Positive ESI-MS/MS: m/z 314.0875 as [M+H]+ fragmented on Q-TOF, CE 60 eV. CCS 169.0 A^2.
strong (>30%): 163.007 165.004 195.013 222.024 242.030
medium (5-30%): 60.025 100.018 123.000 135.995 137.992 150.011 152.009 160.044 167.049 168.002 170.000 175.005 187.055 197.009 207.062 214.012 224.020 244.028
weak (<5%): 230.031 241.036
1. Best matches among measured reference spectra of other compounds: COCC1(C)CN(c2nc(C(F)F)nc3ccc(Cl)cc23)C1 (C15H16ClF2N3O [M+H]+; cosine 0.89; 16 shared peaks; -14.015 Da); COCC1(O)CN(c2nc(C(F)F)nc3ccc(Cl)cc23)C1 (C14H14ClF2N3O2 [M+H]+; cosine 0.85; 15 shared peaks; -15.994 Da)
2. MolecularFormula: C14H14ClF2N3O
3. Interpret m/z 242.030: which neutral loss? C4H8O
4. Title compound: {1-[6-chloro-2-(difluoromethyl)quinazolin-4-yl]-3-methylazetidin-3-yl}methanol
5. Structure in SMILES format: CC1(CO)CN(c2nc(C(F)F)nc3ccc(Cl)cc23)C1
